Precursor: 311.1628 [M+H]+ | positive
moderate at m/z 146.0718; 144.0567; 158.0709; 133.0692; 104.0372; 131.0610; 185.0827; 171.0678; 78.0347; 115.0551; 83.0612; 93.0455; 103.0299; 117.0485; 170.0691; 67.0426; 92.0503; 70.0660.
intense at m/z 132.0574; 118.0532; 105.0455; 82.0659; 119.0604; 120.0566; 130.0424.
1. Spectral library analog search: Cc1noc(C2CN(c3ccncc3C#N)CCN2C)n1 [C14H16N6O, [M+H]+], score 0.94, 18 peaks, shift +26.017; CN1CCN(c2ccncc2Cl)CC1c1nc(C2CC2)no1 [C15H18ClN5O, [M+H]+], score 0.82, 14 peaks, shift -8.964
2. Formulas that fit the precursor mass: C12H26N2O5S (-2.3 ppm), C16H18N6O (+4.2 ppm), C8H19F5N6O (+4.7 ppm), C15H22N2O5 (+8.5 ppm), C13H24F2N2O2S (+9.2 ppm); 31 CHNOPSFCl formulas within 10 ppm
3. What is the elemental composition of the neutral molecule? C16H18N6O
4. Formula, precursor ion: C16H19N6O+
5. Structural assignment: n1c(C2CC2)noc1C1CN(c2ccncc2C#N)CCN1C
6. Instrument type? Bruker timsTOF Pro 2
7. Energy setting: 60 eV
8. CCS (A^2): 174.1
